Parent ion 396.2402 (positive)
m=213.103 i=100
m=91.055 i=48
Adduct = [M+H]+
Formula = C22H29N5O2
Diagnostic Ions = 91.055 = benzyl/tropylium
Groups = amide; tertiary amine; benzene ring; piperazine; pyrazole
Smiles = C1CN(CC(=O)NC2CC2)CCN1C(=O)c1c(C)nn(Cc2ccccc2)c1C
Instrument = Bruker timsTOF Pro 2
Collision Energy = 40 eV
Ccs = 209.5
